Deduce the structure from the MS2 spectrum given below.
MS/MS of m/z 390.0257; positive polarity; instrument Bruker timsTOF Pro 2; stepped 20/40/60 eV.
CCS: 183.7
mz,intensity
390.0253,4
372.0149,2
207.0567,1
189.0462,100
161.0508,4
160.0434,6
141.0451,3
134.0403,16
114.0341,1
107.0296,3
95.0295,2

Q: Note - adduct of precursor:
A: [M+H]+
Q: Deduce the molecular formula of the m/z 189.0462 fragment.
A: C10H6FN2O+
Q: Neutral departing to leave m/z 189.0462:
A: C7H8BrNO
Q: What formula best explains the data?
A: C17H13BrFN3O2
Q: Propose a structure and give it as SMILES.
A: COc1ccc(Br)cc1NC(=O)c1ccn(-c2ccc(F)cc2)n1
Q: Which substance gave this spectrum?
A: N-(5-bromo-2-methoxyphenyl)-1-(4-fluorophenyl)-1H-pyrazole-3-carboxamide
